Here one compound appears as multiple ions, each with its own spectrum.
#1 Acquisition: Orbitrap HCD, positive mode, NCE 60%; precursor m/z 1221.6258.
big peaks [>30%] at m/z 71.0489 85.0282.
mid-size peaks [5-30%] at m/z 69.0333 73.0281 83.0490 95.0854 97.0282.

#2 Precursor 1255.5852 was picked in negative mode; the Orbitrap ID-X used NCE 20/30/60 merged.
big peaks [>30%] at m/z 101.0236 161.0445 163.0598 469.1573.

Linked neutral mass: 1220.6185 from 1221.6258 as [M+H]+; 1220.6158 from 1255.5852 as [M+Cl]-
{"formula": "C59H96O26", "fragments": "from the [M+Cl]- precursor, 163.0598 C6H11O5-; 161.0445 C6H9O5-; 101.0236 C4H5O3-", "class": "Prenol lipids", "smiles": "CC1OC(OC2C(CO)OC(OCC3OC(OC(=O)C45CCC(C)(C)CC4C4=CCC6C7(C)CCC(OC8OCC(O)C(O)C8OC8OC(CO)C(O)C(O)C8O)C(C)(C)C7CCC6(C)C4(C)CC5)C(O)C(O)C3O)C(O)C2O)C(O)C(O)C1O", "name": "Ciwujianoside A1", "reported_from": "Eleutherococcus senticosus, Anemone flaccida, Caulophyllum thalictroides"}
